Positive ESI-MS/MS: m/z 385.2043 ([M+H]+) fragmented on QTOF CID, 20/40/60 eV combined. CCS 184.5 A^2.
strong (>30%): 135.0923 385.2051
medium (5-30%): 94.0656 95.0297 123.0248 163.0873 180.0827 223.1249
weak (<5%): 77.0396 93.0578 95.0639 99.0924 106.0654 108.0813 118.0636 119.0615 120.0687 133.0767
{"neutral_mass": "384.1962", "candidate_formulas": "C21H25FN4O2 (+2.3 ppm), C21H34ClO2P (-3.8 ppm), C18H29ClF4N2 (+3.9 ppm), C12H29ClN8O4 (-7.8 ppm); 68 CHNOPSFCl formulas within 10 ppm", "formula": "C21H25FN4O2", "precursor_ion": "C21H26FN4O2+", "fragments": "223.1249 C12H16FN2O+, 180.0827 C10H11FNO+, 123.0248 C7H4FO+", "rdbe": "11", "groups": "amide; benzene ring; pyrazole; aryl fluoride", "name": "6-[4-(3-fluorobenzoyl)-1,4-diazepane-1-carbonyl]-1-methyl-4,5,6,7-tetrahydro-1H-indazole", "smiles": "Cn1ncc2c1CC(C(=O)N1CCCN(C(=O)c3cccc(F)c3)CC1)CC2"}
